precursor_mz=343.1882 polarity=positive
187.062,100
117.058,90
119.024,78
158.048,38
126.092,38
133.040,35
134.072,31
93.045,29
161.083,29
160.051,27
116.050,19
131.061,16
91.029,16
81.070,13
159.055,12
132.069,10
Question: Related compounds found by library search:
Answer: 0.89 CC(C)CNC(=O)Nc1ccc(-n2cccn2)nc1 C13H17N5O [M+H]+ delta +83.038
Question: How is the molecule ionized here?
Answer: [M+H]+
Question: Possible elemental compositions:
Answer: C17H22N6O2 (+1.5 ppm), C16H26N2O6 (+5.4 ppm), C9H27ClN10S (-5.9 ppm); 46 CHNOPSFCl formulas within 10 ppm
Question: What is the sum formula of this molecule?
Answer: C17H22N6O2
Question: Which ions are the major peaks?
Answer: 187.062 C9H7N4O+, 161.083 C8H9N4+, 160.051 C8H6N3O+, 134.072 C7H8N3+, 133.040 C7H5N2O+, 126.092 C7H12NO+, 119.024 C6H3N2O+, 93.045 C5H5N2+
Question: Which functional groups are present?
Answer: amide; urea; pyridine; pyrazole
Question: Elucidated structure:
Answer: CNC(=O)C1CCC(NC(=O)Nc2ccc(-n3cccn3)nc2)CC1
Question: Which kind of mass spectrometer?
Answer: Bruker timsTOF Pro 2
Question: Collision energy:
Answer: 60 eV
Question: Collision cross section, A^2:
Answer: 184.4
